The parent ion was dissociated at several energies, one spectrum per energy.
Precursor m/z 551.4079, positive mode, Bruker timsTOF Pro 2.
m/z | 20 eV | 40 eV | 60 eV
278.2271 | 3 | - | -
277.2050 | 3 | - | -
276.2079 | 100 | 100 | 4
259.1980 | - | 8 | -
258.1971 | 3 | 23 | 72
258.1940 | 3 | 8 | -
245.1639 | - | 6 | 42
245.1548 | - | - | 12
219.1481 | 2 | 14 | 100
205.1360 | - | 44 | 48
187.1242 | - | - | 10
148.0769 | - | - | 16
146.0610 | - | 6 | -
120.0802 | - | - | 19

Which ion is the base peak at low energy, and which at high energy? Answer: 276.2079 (C16H26N3O+) and 219.1481 (C13H19N2O+), respectively.
{"adduct": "[2M+H]+", "formula": "C16H25N3O", "smiles": "n1c(C(=O)N2CC(C)N(C)C(C)C2)cccc1C(C)C", "name": "(2R,6S)-1,2,6-trimethyl-4-[6-(propan-2-yl)pyridine-2-carbonyl]piperazine"}
